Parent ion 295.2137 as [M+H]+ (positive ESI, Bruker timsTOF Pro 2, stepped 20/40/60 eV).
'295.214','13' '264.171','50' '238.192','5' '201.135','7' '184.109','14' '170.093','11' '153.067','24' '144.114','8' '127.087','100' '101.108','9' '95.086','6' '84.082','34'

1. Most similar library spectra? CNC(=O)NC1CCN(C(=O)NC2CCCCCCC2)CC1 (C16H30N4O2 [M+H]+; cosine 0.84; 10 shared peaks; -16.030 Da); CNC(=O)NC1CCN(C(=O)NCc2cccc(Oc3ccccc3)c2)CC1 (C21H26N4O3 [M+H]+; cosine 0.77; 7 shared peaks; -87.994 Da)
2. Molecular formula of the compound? C15H26N4O2
3. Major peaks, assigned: 264.171 C14H22N3O2+, 127.087 C6H11N2O+, 84.082 C5H10N+
4. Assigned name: N-[(cyclohex-1-en-1-yl)methyl]-4-[(methylcarbamoyl)amino]piperidine-1-carboxamide
5. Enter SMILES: CNC(=O)NC1CCN(C(=O)NCC2=CCCCC2)CC1
